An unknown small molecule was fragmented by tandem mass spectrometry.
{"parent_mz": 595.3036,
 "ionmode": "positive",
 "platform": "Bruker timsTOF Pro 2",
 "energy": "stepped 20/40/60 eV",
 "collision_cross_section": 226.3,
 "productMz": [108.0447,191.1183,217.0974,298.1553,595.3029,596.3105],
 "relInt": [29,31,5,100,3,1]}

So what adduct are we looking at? [2M+H]+. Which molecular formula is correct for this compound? C17H19N3O2. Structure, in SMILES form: Cc1c[nH]cc1C(=O)N1CC2CC(C1)c1cccc(=O)n1C2.
